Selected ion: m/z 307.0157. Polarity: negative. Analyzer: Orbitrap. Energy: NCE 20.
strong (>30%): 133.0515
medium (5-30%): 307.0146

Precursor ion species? [M-H]-
Neutral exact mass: 308.0232
What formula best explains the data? C13H10Cl2N4O
Which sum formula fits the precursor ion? C13H9Cl2N4O-
Which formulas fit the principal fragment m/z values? 133.0515 C6H5N4-
The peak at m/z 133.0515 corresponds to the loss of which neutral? C7H4Cl2O
Propose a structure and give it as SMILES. Oc1c(Cl)cc(Cl)cc1CNc1ccc2n[nH]nc2c1
